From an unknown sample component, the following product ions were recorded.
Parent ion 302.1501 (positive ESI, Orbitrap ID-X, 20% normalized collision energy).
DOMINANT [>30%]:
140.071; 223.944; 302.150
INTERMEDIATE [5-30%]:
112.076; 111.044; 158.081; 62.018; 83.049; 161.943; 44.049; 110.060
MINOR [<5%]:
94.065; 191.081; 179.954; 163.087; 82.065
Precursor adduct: [M+H]+. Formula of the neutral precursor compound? C16H19N3O3. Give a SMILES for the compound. O(CC)c1ccc(-c2noc(C34CNCC3COC4)n2)cc1.
